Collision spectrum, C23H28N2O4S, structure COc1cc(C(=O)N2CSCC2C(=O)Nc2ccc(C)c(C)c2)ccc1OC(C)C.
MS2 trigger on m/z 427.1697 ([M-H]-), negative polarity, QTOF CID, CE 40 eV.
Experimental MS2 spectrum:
**abundant [over 30%]** 206.0648 [C11H12NOS-]
**less abundant [5 to 30%]** 84.9755 [C3HOS-]	120.0826 [C8H10N-]	136.0531 [C8H8O2-]	176.0359 [C9H6NO3-]	182.0049	191.0580 [C10H9NO3-]	205.0380	215.0841 [C12H11N2O2-]	225.0601	234.1141 [C13H16NO3-]	252.0709 [C12H14NO3S-]	269.1062	312.1607	381.1836 [C22H25N2O4-]
CCS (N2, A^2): 208.9
